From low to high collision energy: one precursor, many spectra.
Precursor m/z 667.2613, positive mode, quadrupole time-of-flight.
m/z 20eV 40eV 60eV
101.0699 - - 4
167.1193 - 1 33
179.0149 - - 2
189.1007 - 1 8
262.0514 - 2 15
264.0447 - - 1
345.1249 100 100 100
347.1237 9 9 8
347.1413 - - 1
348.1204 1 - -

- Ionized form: [2M+Na]+
- Identify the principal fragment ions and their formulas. 262.0514 C11H13NNaO3S+, 167.1193 C9H15N2O+
- What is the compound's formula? C16H22N2O3S
- Report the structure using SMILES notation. Cc1ccc(S(=O)(=O)CC(C)NC(=O)NC2CC=CC2)cc1
- Identified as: 3-(cyclopent-3-en-1-yl)-1-[1-(4-methylbenzenesulfonyl)propan-2-yl]urea
